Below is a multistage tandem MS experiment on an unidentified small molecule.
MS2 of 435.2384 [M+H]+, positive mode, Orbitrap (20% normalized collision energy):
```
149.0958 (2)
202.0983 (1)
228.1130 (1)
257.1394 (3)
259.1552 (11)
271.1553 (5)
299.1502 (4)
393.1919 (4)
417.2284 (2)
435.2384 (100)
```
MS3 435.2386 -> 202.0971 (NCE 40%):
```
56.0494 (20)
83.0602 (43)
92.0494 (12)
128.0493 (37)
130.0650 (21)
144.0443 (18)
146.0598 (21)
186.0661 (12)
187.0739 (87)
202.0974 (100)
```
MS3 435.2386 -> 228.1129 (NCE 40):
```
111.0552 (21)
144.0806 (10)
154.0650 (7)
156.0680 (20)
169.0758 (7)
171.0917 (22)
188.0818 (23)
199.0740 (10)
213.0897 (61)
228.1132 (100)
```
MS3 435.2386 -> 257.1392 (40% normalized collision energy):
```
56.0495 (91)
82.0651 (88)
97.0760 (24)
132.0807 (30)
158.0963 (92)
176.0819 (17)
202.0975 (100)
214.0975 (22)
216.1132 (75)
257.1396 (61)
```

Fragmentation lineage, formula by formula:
C25H31N4O3+ -(C14H19NO2)-> C11H12N3O+
C25H31N4O3+ -(C12H17NO2)-> C13H14N3O+
C25H31N4O3+ -(C11H14O2)-> C14H17N4O+
Composition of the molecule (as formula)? C25H30N4O3
Q: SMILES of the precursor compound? CC(C)c1ccc(OCC(=O)N2CCC(c3nn(C)c(=O)n3-c3ccccc3)CC2)cc1
